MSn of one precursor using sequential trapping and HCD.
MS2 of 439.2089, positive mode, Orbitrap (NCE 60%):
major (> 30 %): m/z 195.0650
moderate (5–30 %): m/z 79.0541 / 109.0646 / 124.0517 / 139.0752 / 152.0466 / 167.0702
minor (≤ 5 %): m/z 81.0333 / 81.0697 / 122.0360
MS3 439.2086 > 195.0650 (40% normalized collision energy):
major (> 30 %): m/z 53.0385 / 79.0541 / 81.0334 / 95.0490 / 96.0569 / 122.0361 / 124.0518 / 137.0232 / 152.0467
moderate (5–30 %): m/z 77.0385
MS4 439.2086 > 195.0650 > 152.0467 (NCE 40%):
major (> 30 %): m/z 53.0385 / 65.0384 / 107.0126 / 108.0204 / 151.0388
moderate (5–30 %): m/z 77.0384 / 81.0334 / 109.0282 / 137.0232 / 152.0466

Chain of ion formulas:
C22H27N6O4+ -(C12H16N6)-> C10H11O4+ -(C2H3O)-> C8H8O3+
Ion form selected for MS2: [M+H]+
Elemental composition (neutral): C22H26N6O4
Identify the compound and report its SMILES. O(C)c1cc(C(=O)N2CC3CN(c4ncnc5c4ncn5C)CC3C2)cc(OC)c1OC
